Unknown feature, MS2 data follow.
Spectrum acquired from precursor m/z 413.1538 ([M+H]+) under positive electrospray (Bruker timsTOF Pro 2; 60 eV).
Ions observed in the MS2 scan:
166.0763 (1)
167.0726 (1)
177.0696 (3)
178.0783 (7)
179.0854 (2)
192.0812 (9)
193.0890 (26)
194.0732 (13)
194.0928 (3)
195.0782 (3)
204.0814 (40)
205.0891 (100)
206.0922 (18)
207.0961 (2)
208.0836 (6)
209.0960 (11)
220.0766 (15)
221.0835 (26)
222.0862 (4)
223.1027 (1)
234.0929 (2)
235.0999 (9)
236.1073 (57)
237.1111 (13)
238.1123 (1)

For [M+H]+ the neutral molecule weighs 413.1538 - 1.0073 = 412.1465.
Taking C22H24N2O4S from the 175 candidates at 10 ppm (+2.1 ppm error, RDBE 12).
How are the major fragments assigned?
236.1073 C16H14NO+, loss of C6H11NO3S
220.0766 C15H10NO+, loss of C7H15NO3S
204.0814 C15H10N+, loss of C7H15NO4S
192.0812 C14H10N+, loss of C8H15NO4S
Assign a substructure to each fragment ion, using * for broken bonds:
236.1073 *Cc1c(-c2ccc(OC)cc2)[nH]c2ccccc12
220.0766 *c1c(-c2ccc(OC)cc2)[nH]c2ccccc12
204.0814 *Cc1c(-c2ccc(*)cc2)[nH]c2ccccc12
192.0812 *c1ccc(-c2[nH]c3ccccc3c2*)cc1
These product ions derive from COc1ccc(-c2[nH]c3ccccc3c2CCC(=O)NC2CCS(=O)(=O)C2)cc1, molecular formula C22H24N2O4S.
